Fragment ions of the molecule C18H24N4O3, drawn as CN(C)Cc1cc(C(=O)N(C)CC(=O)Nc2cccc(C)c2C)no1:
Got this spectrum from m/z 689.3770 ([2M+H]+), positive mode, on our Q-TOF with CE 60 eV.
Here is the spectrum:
mz,intensity,formula
134.0945,11,C9H12N+
153.0677,9,C7H9N2O2+
160.0980,5,
175.1240,5,C11H15N2+
176.0700,9,
191.1114,7,
219.1169,37,
220.1066,6,
224.1049,100,C10H14N3O3+
225.0905,5,
225.1275,7,
